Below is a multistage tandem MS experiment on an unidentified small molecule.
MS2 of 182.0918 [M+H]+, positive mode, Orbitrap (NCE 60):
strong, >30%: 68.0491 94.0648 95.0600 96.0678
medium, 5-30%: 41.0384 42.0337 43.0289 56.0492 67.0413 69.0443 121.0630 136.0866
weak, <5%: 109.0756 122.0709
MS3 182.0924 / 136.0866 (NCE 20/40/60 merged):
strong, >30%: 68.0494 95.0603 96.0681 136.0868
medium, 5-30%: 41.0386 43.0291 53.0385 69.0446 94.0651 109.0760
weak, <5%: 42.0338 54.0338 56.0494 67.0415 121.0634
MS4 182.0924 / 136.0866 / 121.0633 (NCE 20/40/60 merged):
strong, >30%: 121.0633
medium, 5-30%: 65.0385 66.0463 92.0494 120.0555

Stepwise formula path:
C8H12N3O2+, minus CH2O2 gives C7H10N3+, minus CH3 gives C6H7N3+
- Chemical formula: C8H11N3O2
- What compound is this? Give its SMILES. Cn1nc(C2CC2)nc1CC(=O)O
